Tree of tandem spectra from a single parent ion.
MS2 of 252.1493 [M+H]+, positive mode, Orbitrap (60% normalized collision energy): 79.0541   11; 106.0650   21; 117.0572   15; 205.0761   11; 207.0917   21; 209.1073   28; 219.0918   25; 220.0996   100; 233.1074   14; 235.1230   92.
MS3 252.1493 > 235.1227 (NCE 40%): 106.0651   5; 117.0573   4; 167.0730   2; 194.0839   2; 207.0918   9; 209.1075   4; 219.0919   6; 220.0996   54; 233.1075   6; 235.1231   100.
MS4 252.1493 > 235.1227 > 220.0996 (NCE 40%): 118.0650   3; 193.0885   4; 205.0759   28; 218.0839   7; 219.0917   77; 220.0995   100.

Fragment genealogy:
C16H18N3+ -(H3N)-> C16H15N2+ -(CH3)-> C15H12N2+
1. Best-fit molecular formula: C16H17N3
2. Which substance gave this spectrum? (R)-1-(7-METHYL-1-PHENYL-1H-BENZO[D]IMIDAZOL-2-YL)ETHANAMINE
3. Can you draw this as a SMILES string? Cc1cccc2nc(C(C)N)n(-c3ccccc3)c12
